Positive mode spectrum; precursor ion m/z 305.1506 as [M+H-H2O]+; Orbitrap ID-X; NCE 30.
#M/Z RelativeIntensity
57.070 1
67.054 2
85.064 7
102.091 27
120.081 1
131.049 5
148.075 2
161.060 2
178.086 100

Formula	C16H22N2O5
Smiles	OC(C)(CNC(=O)NC1CCOCC1)c1ccc2c(c1)OCO2
